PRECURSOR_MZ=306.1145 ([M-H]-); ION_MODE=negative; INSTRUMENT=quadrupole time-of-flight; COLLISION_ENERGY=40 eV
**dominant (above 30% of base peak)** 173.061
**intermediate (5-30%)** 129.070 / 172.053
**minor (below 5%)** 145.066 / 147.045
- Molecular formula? C19H17NO3
- What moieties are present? amide; benzene ring
- Candidate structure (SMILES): Cc1cccc(NC(=O)c2cc(=O)c3c(C)cc(C)cc3o2)c1
